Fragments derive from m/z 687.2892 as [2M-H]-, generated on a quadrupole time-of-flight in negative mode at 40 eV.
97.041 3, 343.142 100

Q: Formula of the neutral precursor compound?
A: C17H20N4O4
Q: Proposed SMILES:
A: c1(C(=O)N2CCOCC2)cc(NC(=O)c2c[nH]c(=O)n2C)ccc1C
